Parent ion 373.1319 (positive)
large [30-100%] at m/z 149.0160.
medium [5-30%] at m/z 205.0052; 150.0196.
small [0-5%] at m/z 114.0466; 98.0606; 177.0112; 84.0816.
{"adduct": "[M+H]+", "candidate_formulas": "C20H21ClN2O3 (+1.5 ppm), C17H25ClN2O3S (-7.6 ppm), C15H17N8O2P (+9.2 ppm); 114 CHNOPSFCl formulas within 10 ppm", "formula": "C20H21ClN2O3", "fragments": "205.0052 C11H6ClO2+; 149.0160 C9H6Cl+; 114.0466 C9H6+", "smiles": "O=C(c1ccc(-c2ccccc2Cl)o1)N1CCC(C(=O)N2CCCC2)C1", "name": "1-[5-(2-chlorophenyl)furan-2-carbonyl]-3-(pyrrolidine-1-carbonyl)pyrrolidine", "instrument": "Bruker timsTOF Pro 2", "collision_energy": "60 eV", "ccs": "189.9"}
